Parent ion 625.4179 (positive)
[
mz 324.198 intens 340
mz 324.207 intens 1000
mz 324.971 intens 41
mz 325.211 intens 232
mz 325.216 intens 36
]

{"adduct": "[2M+Na]+", "neutral_mass": "301.2154", "formula": "C18H27N3O", "precursor_ion": "C36H54N6NaO2+", "instrument": "Bruker timsTOF Pro 2", "collision_energy": "40 eV"}
